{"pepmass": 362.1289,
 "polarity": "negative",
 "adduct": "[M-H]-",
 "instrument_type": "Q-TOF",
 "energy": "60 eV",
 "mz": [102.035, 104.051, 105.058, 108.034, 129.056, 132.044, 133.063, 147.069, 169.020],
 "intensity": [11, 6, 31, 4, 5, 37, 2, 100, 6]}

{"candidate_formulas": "C15H23ClFN3O4 (+0.2 ppm), C16H21N5O3S (-0.9 ppm), C11H19ClFN9O2 (+7.6 ppm); 86 CHNOPSFCl formulas within 10 ppm", "formula": "C16H21N5O3S", "smiles": "CC(=O)Nc1cc(S(=O)(=O)N2CCC(n3cncn3)CC2)ccc1C", "name": "N-(2-methyl-5-{[4-(1H-1,2,4-triazol-1-yl)piperidin-1-yl]sulfonyl}phenyl)acetamide"}
